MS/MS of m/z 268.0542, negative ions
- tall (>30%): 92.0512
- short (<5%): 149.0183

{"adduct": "[M-H]-", "candidate_formulas": "C14H11N3OS (-3.0 ppm), C8H10F3N3O4 (-3.2 ppm), C10H14ClF2NO3 (-5.8 ppm), C11H9F6N (-9.1 ppm); 28 CHNOPSFCl formulas within 10 ppm", "formula": "C14H11N3OS", "smiles": "O=C(Cc1ccncc1)Nc1ccc2sncc2c1", "instrument": "Bruker timsTOF Pro 2", "collision_energy": "40 eV", "ccs": "163.7"}
